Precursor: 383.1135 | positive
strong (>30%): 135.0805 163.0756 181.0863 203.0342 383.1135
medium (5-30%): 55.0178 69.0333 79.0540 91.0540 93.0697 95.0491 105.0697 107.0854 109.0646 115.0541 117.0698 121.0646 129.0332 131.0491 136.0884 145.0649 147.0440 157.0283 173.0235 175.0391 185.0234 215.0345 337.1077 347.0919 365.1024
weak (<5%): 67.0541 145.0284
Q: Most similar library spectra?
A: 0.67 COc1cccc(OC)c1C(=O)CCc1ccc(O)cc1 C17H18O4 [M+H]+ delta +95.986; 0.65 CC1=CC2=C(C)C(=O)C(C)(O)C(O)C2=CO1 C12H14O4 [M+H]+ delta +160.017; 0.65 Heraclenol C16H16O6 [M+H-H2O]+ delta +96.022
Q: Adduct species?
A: [M+H]+
Q: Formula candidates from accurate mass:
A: C15H19F4N2O3P (-1.9 ppm), C21H18O7 (+2.5 ppm), C17H23ClF3O2P (-3.7 ppm); 77 CHNOPSFCl formulas within 5 ppm
Q: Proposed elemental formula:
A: C21H18O7
Q: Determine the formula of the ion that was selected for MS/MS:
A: C21H19O7+
Q: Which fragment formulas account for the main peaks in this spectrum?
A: 203.0342 C11H7O4+, 163.0756 C10H11O2+, 135.0805 C9H11O+
Q: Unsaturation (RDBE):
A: 13
Q: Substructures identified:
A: lactone; benzene ring; furan; epoxide
Q: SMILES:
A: c1(=O)ccc2cc3ccoc3c(OCC3OC3(C)CC3C=C(C)C(=O)O3)c2o1
Q: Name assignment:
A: 2',3'-Epoxyindicolactone
Q: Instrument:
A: Orbitrap ID-X
Q: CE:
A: merged NCE 15/20/60
